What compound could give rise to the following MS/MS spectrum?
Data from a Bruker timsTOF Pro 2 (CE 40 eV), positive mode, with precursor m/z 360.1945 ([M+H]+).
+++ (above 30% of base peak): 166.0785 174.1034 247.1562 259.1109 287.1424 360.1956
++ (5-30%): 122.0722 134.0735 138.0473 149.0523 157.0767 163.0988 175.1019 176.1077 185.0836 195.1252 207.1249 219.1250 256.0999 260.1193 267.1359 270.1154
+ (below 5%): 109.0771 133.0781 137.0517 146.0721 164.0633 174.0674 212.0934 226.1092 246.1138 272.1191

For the [M+H]+ case the neutral comes to 360.1945 - 1.0073 = 359.1872 Da.
Exam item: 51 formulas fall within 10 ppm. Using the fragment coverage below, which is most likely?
C17H22FN7O +0.7 ppm, 97%
C17H30NO5P +3.0 ppm, 92%
C20H21N7 +3.8 ppm, 95%
C19H25N3O4 +7.6 ppm, 94%
The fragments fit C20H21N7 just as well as C17H22FN7O, but the true formula is C17H22FN7O (+0.7 ppm, RDBE 10).
The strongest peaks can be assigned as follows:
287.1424 C14H16FN6+, loss of C3H7NO
259.1109 C12H12FN6+, loss of C5H11NO
247.1562 C13H19N4O+, loss of C4H4FN3
219.1250 C11H15N4O+, loss of C6H8FN3
207.1249 C10H15N4O+, loss of C7H8FN3
195.1252 C9H15N4O+, loss of C8H8FN3
166.0785 C8H9FN3+, loss of C9H14N4O
149.0523 C8H6FN2+, loss of C9H17N5O
138.0473 C6H5FN3+, loss of C11H18N4O
Name: 4-[(3R)-3-[(5-fluoropyrimidin-2-yl)amino]pyrrolidin-1-yl]-N,N,5,6-tetramethylpyrimidine-2-carboxamide; Formula: C17H22FN7O; SMILES: Cc1nc(C(=O)N(C)C)nc(N2CCC(Nc3ncc(F)cn3)C2)c1C
